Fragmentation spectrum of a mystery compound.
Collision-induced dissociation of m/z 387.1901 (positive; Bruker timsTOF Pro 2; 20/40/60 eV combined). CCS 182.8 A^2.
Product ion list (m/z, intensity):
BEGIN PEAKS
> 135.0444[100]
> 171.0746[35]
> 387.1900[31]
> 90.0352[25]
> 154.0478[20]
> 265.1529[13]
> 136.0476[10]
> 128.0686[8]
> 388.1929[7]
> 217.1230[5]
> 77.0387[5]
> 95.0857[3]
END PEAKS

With [M+H]+ as the ion type, we get M = 387.1901 - 1.0073 = 386.1828.
formula_candidates=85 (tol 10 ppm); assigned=C19H25F3N2O3; error=+2.8 ppm; rdbe=7
Taking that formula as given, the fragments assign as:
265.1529 C12H20F3N2O+, loss of C7H6O2
171.0746 C5H10F3N2O+, loss of C14H16O2
154.0478 C5H7F3NO+, loss of C14H19NO2
135.0444 C8H7O2+, loss of C11H19F3N2O
128.0686 C4H9F3N+, loss of C15H17NO3
95.0857 C7H11+, loss of C12H15F3N2O3
77.0387 C6H5+, loss of C13H21F3N2O3; phenyl
The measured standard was 1-{[1-(1,3-dioxaindan-5-yl)cyclohexyl]methyl}-3-methyl-3-(3,3,3-trifluoropropyl)urea (C19H25F3N2O3), SMILES CN(CCC(F)(F)F)C(=O)NCC1(c2ccc3c(c2)OCO3)CCCCC1.
